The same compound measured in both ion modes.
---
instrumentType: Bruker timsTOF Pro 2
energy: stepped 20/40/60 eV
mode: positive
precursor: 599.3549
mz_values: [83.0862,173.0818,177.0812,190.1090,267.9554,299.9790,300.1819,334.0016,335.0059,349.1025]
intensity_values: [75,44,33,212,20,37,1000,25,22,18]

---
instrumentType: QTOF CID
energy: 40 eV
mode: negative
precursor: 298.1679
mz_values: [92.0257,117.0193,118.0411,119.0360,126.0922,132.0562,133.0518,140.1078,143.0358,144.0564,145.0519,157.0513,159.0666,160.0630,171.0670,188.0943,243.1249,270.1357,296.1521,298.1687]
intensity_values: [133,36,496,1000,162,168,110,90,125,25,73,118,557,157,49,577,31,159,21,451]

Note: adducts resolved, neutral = 299.1738 from 599.3549 as [2M+H]+; 299.1752 from 298.1679 as [M-H]-.
Proposed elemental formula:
C16H21N5O
Q: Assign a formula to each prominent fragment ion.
from the [M-H]- precursor, 188.0943 C9H10N5-; 159.0666 C8H7N4-; 132.0562 C7H6N3-; 119.0360 C5H3N4-; 118.0411 C6H4N3-
Any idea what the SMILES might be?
N#Cc1cnc(NC2CCN(C(=O)C3CCCCC3)C2)cn1
